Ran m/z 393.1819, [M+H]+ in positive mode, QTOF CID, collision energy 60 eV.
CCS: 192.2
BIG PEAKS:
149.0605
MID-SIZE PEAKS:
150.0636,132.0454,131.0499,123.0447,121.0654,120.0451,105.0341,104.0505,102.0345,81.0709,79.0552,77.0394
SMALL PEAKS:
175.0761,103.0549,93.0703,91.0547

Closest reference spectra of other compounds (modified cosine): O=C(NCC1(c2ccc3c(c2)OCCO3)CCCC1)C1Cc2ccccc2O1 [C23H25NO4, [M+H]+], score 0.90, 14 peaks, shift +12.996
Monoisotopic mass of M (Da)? 392.1736
Molecular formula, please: C23H24N2O4
Ion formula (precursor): C23H25N2O4+
Peak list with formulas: 149.0605 C9H9O2+; 132.0454 C8H6NO+; 123.0447 C7H7O2+
Output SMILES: N#Cc1ccccc1OCC(=O)NCC1(c2ccc3c(c2)OCCO3)CCCC1
